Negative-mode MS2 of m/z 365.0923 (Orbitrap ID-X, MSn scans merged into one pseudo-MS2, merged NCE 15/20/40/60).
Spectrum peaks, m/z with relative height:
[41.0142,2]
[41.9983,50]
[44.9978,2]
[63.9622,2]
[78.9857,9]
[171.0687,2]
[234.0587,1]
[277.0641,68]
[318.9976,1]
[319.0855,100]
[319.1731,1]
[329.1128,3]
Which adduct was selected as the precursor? [M+HCOO]-. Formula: C14H16N4O3S. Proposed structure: Cc1cc(-n2cccc2)c(S(C)(=O)=O)cc1C(=O)N=C(N)N. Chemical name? Eniporide.
